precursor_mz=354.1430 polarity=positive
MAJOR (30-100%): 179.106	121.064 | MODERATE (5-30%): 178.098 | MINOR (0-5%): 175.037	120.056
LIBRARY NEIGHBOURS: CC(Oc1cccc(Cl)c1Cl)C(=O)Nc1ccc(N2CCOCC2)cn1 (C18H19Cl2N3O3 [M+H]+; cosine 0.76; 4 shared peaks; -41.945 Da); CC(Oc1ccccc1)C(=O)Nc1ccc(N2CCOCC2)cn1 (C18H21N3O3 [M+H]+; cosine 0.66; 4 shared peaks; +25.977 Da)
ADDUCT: [M+H]+
FORMULA: C17H18F3N3O2
PRECURSOR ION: C17H19F3N3O2+
FRAGMENTS: 178.098 C9H12N3O+, 120.056 C6H6N3+
GROUPS: amide; alcohol; benzene ring; pyrrolidine; pyrazole; trifluoromethyl
SMILES: Cc1cc(C(=O)N2CC(O)CC2c2cccc(C(F)(F)F)c2)n(C)n1
INSTRUMENT: Bruker timsTOF Pro 2
COLLISION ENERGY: 40 eV
CCS: 182.2
